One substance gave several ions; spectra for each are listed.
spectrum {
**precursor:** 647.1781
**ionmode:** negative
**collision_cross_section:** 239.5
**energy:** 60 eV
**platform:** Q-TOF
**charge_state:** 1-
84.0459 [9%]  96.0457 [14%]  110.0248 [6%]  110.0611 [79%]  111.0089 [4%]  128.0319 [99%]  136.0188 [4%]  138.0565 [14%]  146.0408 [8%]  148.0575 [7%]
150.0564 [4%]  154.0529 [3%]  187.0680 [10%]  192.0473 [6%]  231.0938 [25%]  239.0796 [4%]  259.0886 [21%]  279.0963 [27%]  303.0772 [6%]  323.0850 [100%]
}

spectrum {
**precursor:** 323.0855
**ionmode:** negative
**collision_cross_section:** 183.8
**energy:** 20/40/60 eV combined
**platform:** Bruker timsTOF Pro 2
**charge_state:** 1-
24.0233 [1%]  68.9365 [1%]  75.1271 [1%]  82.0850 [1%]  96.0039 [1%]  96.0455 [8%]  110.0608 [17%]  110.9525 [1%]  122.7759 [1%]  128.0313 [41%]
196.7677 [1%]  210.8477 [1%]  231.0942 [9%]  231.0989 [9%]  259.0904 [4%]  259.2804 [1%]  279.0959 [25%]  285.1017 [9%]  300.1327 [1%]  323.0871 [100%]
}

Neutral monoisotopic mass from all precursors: 324.0927 from 647.1781 as [2M-H]-, 324.0928 from 323.0855 as [M-H]-.
FORMULA	C15H14F2N2O4
FRAGMENTS	from the [M-H]- precursor, 279.0959 C14H13F2N2O2-; 231.0942 C13H12FN2O-; 128.0313 C6H4F2N-; 110.0608 C6H8NO-; 96.0455 C5H6NO-
SMILES	O=C(O)C1CC1C(=O)NC1CCN(c2c(F)cccc2F)C1=O
NAME	2-{[1-(2,6-difluorophenyl)-2-oxopyrrolidin-3-yl]carbamoyl}cyclopropane-1-carboxylic acid
